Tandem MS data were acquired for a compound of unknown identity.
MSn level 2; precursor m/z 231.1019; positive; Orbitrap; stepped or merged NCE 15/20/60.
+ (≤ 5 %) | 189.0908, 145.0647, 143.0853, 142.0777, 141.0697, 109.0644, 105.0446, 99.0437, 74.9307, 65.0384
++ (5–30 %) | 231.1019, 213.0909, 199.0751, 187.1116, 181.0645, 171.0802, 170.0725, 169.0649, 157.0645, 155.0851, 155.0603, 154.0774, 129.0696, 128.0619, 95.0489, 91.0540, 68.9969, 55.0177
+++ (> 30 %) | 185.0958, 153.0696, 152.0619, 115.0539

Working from [M+H]+: M = 231.1019 - 1.0073 = 230.0946 Da.
Candidates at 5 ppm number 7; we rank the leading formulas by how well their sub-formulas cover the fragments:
C14H14O3 +1.4 ppm, 93%
C5H16FN4O3P +0.9 ppm, 89%
C6H16ClFN4O2 +0.2 ppm, 30%
C7H14N6OS -1.5 ppm, 13%
C11H15FO4 -3.5 ppm, 10%
Formula C14H14O3 matches the most product ion signal (+1.4 ppm, 8 rings plus double bonds).
Observed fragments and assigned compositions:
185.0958 C13H13O+, loss of formic acid (or H2O + CO) (CH2O2)
181.0645 C13H9O+, loss of CH6O2
153.0696 C12H9+, loss of C2H6O3
152.0619 C12H8+, loss of C2H7O3
115.0539 C9H7+, loss of C5H8O3
Molecule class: Phenylpropanoids and polyketides / Kavalactones
Final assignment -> Kawain, C14H14O3, COC1=CC(=O)OC(C=Cc2ccccc2)C1
Stereochemistry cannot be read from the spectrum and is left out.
